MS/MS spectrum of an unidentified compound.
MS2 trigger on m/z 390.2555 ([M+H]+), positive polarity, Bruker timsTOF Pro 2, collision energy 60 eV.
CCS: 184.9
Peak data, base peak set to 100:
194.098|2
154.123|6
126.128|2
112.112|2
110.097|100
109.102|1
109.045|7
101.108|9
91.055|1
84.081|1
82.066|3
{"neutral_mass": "389.2479", "formula": "C22H32FN3O2", "smiles": "CC(CC(=O)N1CCCN(C(=O)Cc2cccc(F)c2)CC1)C1CCCNC1"}
